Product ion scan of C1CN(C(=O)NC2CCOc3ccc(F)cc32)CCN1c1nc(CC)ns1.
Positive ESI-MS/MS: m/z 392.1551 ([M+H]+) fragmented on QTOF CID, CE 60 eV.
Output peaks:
m_z: [77.0391,103.0551,123.0612,127.0332,133.0455,151.0566,156.0599,199.1013]
abundance: [0.15,1.00,0.85,0.07,0.07,0.49,0.10,0.10]
label: ["C6H5+",null,"C8H8F+",null,"C9H6F+",null,null,"C8H15N4S+"]
Collision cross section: 185.0
